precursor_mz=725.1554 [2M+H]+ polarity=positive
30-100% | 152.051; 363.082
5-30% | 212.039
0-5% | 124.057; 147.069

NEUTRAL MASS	362.0737
FORMULA	C17H15FN2O4S
SMILES	c12cc(S(=O)(=O)N3CCOc4cc(F)ccc43)ccc1CCNC2=O
INSTRUMENT	Bruker timsTOF Pro 2
COLLISION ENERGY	20/40/60 eV combined
CCS	245.5
